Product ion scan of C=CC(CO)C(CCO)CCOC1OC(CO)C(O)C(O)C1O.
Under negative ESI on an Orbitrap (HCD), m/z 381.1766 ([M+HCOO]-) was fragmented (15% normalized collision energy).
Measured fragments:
44.9979 (71, CHO2-), 161.0454 (4, C6H9O5-), 317.1588 (6, C15H25O7-), 335.1691 (100, C15H27O8-), 381.1746 (32)
